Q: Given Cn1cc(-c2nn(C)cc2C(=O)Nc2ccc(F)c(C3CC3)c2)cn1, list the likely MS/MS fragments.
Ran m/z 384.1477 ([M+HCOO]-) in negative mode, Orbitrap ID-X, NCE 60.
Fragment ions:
large (above 30% of base peak): 44.998 134.072 150.072
medium (5-30%): 106.041 119.048 129.058 130.066 148.056
